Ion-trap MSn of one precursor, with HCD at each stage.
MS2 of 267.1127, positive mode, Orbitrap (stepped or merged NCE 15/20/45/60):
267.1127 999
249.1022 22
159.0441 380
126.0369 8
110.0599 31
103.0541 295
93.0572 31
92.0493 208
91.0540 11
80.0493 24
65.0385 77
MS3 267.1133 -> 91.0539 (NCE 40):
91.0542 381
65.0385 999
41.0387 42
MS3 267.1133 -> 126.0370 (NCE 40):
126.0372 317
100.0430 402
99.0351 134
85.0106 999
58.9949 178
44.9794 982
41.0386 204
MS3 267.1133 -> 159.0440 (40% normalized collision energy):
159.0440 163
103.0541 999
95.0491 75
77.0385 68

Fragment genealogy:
C16H15N2O2+ -(C9H8N2O2)-> C7H7+
C16H15N2O2+ -(C6H8N2)-> C10H7O2+
Question: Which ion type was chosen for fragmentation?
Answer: [M+H]+
Question: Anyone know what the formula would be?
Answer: C16H14N2O2
Question: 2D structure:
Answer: c1cc(C)c2oc(C(=O)NCc3cccnc3)cc2c1
